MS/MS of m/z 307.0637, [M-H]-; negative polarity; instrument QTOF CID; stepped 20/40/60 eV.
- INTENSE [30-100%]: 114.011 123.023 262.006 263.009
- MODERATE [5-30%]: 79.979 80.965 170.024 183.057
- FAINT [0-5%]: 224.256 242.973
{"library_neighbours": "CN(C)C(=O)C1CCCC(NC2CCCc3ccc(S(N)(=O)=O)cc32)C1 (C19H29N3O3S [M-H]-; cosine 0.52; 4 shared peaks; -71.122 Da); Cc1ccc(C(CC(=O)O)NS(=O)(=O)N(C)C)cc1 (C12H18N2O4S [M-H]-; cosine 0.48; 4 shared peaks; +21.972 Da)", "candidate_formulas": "C10H17ClN4O3S (0.0 ppm), C8H16N6O3S2 (-5.0 ppm), C17H18Cl2O (-8.1 ppm); 67 CHNOPSFCl formulas within 10 ppm", "formula": "C10H17ClN4O3S", "fragments": "262.006 C8H9ClN3O3S-, 123.023 C2H7N2O2S-, 114.011 C5H5ClN-", "neutral_losses": "C2H7N (dimethylamine or ethylamine) to 262.006", "groups": "amide; sulfonamide; aryl chloride", "smiles": "C(CNC(=O)c1cc(Cl)cn1C)NS(=O)(=O)N(C)C"}
